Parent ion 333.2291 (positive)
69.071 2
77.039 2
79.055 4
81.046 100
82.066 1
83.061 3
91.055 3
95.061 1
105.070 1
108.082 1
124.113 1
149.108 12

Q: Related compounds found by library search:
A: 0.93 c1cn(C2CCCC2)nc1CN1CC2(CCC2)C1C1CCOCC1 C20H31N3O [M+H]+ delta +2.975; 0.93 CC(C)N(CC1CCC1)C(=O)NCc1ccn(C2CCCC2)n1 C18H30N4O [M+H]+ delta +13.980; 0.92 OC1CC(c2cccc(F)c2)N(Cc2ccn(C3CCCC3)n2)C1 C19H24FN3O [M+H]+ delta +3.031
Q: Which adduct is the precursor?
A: [M+H]+
Q: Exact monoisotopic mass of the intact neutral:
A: 332.2212
Q: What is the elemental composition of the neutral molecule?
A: C18H28N4O2
Q: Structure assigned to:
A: 1-[(1-cyclopentyl-1H-pyrazol-3-yl)methyl]-3-(2-cyclopropyl-3-methyloxolan-3-yl)urea
Q: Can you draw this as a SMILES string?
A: CC1(NC(=O)NCc2ccn(C3CCCC3)n2)CCOC1C1CC1
Q: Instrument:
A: Bruker timsTOF Pro 2
Q: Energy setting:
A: 60 eV
Q: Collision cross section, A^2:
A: 184.1
